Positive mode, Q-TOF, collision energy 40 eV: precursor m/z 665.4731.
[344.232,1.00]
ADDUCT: [2M+Na]+
FORMULA: C18H31N3O2
